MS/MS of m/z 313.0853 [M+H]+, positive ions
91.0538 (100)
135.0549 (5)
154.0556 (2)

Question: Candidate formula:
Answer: C16H13ClN4O
Question: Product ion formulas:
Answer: 91.0538 C7H7+
Question: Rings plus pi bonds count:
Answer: 12
Question: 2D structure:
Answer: C(NC(=O)c1ncn(-c2ccc(Cl)cc2)n1)c1ccccc1
Question: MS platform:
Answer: Orbitrap ID-X
Question: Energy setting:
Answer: NCE 30%
